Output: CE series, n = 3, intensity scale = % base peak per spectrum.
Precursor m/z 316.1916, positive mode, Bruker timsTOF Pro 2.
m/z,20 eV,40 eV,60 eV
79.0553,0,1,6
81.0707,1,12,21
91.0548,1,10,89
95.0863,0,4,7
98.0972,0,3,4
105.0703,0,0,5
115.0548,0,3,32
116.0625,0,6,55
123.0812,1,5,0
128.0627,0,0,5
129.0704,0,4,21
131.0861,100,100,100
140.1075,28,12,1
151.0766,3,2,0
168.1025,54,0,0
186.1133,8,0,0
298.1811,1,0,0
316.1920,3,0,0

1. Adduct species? [M+H]+
2. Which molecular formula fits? C19H25NO3
3. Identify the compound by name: 4-{[(6-methyl-2,3-dihydro-1H-inden-1-yl)carbamoyl]methyl}cyclohexane-1-carboxylic acid
4. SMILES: Cc1ccc2c(c1)C(NC(=O)CC1CCC(C(=O)O)CC1)CC2
